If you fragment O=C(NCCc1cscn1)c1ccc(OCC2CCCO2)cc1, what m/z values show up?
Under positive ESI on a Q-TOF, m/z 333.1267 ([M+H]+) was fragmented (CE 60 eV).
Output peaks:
{"mz_values": [65.039, 67.054, 85.065, 93.034, 121.029], "intensity_values": [9, 7, 11, 44, 100], "ion": ["C5H5+", "C5H7+", "C5H9O+", "C6H5O+", "C7H5O2+"]}
